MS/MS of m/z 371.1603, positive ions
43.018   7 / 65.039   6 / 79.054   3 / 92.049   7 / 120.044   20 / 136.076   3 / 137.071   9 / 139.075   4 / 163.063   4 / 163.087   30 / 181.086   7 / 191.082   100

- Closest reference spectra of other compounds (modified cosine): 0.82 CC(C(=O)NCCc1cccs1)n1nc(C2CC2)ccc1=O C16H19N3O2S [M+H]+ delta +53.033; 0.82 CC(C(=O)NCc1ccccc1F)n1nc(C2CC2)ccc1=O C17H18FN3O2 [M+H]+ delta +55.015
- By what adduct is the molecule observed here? [M+H]+
- Possible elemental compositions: C20H22N2O5 (+0.4 ppm), C20H28ClFOS (-0.9 ppm), C10H20F2N8O5 (+1.5 ppm), C15H31ClN2O2S2 (+4.0 ppm); 41 CHNOPSFCl formulas within 5 ppm
- Candidate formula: C20H22N2O5
- Can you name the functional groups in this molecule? lactam, ketone, methoxy, aniline nitrogen, benzene ring
- SMILES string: COc1ccc(C(=O)CCNc2ccc3c(c2)OC(C)C(=O)N3)cc1OC
- Which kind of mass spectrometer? Orbitrap ID-X, MSn scans merged into one pseudo-MS2
- CE: merged NCE 15/20/40/60
